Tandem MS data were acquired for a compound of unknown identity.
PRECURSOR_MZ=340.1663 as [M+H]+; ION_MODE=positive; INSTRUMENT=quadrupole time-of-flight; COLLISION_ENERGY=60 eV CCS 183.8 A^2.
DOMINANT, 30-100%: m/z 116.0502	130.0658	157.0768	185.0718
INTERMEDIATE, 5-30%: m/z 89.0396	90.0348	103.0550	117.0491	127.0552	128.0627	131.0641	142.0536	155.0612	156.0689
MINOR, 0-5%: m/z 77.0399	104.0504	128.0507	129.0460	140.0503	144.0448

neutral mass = 339.1583
formula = C19H21N3O3
groups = carboxylic acid; amide; benzene ring; piperidine; pyrazole
smiles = Cc1ccn(-c2ccc(C(=O)N3CC4CCC3C(C(=O)O)C4)cc2)n1
